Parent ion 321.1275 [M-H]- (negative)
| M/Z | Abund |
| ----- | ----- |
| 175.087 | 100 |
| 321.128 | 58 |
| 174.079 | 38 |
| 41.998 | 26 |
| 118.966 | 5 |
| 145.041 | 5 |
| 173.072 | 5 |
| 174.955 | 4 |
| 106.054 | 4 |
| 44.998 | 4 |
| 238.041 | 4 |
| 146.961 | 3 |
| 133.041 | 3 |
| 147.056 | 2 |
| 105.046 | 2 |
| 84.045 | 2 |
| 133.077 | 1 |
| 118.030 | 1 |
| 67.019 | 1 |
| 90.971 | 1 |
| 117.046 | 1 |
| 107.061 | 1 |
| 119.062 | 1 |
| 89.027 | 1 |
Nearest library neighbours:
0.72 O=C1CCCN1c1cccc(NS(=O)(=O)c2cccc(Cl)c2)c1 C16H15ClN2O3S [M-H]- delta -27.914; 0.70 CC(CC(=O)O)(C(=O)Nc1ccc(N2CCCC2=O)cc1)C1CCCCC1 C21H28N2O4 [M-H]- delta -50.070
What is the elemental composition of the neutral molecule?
C16H22N2O3S
What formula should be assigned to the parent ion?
C16H21N2O3S-
Which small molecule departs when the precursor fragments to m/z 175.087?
C6H10O2S
Identify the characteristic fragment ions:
41.998 = cyanate
Annotated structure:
O=C1CCCN1c1ccc(NS(=O)(=O)C2CCCCC2)cc1
MS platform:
Orbitrap ID-X, MSn scans merged into one pseudo-MS2
CE:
NCE 20/40/45/60 merged
